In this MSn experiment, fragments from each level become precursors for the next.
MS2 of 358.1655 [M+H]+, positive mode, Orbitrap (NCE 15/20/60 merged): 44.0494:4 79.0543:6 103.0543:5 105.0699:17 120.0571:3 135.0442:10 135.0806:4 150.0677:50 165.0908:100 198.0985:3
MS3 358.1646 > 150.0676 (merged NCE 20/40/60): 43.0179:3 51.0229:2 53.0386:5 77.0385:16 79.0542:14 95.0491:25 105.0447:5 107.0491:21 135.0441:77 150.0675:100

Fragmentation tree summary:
C20H24NO5+ -(C11H14NO3)-> C9H10O2+
formula	C20H23NO5
smiles	c1cc(CCC(=O)NC(C)c2cc(OC)ccc2OC)ccc1C(=O)O
name	4-(2-{[1-(2,5-dimethoxyphenyl)ethyl]carbamoyl}ethyl)benzoic acid
